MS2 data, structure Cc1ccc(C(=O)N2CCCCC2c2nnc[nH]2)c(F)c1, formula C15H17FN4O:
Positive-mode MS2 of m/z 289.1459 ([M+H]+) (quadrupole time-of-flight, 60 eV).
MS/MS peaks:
+++ (> 30 %): 109.045 [C7H6F+]; 137.040 [C8H6FO+]; 83.029
+ (≤ 5 %): 89.039 [C7H5+]
